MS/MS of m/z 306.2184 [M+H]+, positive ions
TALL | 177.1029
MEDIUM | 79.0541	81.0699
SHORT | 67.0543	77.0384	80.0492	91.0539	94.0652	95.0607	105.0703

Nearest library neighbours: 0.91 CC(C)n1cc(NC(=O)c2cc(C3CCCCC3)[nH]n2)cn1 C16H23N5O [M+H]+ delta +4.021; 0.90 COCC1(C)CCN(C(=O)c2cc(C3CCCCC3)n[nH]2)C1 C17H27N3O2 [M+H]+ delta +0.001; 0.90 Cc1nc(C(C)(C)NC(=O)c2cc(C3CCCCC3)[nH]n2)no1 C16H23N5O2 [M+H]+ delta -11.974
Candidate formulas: C10H27N9S (+0.4 ppm), C17H27N3O2 (+2.6 ppm), C12H25F2N7 (-9.3 ppm); 9 CHNOPSFCl formulas within 10 ppm
What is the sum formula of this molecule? C17H27N3O2
Which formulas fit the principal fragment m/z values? 177.1029 C10H13N2O+; 81.0699 C6H9+; 79.0541 C6H7+; 77.0384 C6H5+
Please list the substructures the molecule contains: amide, methoxy, pyrazole
Top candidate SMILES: COC1CCC(NC(=O)c2cc(C3CCCCC3)n[nH]2)CC1
Identify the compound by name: 3-cyclohexyl-N-(4-methoxycyclohexyl)-1H-pyrazole-5-carboxamide
Which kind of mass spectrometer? Bruker timsTOF Pro 2
CE: 60 eV
CCS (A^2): 184.4
